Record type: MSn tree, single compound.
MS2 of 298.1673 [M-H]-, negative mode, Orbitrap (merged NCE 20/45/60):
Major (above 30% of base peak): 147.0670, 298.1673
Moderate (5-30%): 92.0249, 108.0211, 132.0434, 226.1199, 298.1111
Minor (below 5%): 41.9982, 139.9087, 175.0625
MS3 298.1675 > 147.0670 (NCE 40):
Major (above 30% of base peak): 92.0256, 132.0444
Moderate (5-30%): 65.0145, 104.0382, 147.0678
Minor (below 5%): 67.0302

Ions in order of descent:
C16H20N5O- -(C9H13NO)-> C7H7N4-
What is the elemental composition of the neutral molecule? C16H21N5O. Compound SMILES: Cn1ccc(-c2[nH]ncc2C(=O)NC2CC23CCCCC3)n1.
